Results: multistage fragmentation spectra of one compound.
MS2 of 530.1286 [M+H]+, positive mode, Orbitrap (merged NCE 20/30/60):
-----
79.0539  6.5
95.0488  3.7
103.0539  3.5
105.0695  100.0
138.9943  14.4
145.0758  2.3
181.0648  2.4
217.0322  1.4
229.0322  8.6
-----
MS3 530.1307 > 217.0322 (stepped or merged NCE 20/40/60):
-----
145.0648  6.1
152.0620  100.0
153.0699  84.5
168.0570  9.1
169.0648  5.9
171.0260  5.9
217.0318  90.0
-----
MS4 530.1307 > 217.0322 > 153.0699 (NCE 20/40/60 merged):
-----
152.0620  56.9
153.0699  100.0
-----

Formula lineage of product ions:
C29H25ClN3O3S+ -(C17H16ClN3O)-> C12H9O2S+ -(O2S)-> C12H9+
- Best-fit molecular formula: C29H24ClN3O3S
- Enter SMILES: Cc1ccc(CN(Cc2ccc(-c3ccccc3S(=O)(=O)NC#N)cc2)C(=O)c2ccccc2Cl)cc1
